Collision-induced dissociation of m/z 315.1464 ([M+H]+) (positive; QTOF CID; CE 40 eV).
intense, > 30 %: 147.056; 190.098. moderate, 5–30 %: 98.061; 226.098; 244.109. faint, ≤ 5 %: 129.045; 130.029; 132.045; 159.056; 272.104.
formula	C16H18N4O3
smiles	CN1CC(C(=O)N(C)Cc2nc3ccccc3c(=O)[nH]2)CC1=O
